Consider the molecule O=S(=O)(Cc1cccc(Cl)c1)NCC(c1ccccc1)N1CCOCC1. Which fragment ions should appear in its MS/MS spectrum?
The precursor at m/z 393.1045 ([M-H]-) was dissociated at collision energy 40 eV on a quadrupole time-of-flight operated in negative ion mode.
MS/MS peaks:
BIG PEAKS (above 30% of base peak): m/z 91.9813, 203.9900
MID-SIZE PEAKS (5-30%): m/z 63.9630, 64.9707, 78.9733, 118.0656, 125.0159, 188.9778, 393.1040
